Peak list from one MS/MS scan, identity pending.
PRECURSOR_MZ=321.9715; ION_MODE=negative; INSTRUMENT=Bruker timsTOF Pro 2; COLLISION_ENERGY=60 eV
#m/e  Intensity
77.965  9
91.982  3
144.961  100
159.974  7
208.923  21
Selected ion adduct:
[M-H]-
State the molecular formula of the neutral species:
C11H11Cl2NO4S
Proposed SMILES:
O=C(O)C1CCN(S(=O)(=O)c2cc(Cl)cc(Cl)c2)C1
